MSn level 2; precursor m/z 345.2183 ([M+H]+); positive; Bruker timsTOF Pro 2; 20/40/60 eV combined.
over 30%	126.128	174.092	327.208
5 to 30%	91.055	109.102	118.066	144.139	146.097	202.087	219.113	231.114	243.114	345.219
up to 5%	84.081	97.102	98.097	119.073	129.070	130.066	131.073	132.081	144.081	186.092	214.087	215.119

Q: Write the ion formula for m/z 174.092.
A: C11H12NO+
Q: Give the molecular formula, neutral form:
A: C20H28N2O3
Q: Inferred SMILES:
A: CC1(C)CC(O)CCN(C(=O)Cc2cccc(N3CCCC3=O)c2)C1
